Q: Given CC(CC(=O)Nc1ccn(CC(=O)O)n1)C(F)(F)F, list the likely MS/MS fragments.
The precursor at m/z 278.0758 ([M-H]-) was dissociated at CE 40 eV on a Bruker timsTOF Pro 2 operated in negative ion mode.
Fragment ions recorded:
91.0359 2
94.0294 13
114.0356 49
134.0418 100
147.0330 3
154.0480 13
175.0248 6
CCS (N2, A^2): 163.1
